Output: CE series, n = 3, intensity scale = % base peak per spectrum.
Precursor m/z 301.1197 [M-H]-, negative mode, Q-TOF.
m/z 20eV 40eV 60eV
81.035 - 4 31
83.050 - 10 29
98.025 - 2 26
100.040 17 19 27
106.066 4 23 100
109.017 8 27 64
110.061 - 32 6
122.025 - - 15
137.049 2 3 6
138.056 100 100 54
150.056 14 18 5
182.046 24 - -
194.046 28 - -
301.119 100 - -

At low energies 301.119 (C16H17N2O4-) dominates the spectrum; 106.066 (C7H8N-) does so at high energies.
Neutral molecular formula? C16H18N2O4. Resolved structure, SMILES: c1cc(N2CC(C(=O)NC3(C(=O)O)CC3)CC2=O)ccc1C.
